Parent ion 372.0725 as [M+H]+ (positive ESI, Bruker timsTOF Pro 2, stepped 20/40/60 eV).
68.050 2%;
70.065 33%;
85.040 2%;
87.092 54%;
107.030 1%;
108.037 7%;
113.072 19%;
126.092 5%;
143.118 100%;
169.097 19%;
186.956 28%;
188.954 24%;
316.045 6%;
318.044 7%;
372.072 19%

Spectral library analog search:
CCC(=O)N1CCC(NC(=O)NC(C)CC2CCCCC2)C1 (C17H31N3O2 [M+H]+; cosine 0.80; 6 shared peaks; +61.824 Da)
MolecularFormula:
C15H19BrFN3O2
What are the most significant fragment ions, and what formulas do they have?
186.956 C7H5BrF+; 143.118 C7H15N2O+; 113.072 C5H9N2O+; 87.092 C4H11N2+; 70.065 C4H8N+
Diagnostic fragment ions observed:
70.065 = pyrrolinium (proline/pyrrolidine immonium)
Structural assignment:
CCC(=O)N1CCC(NC(=O)NCc2ccc(Br)c(F)c2)C1
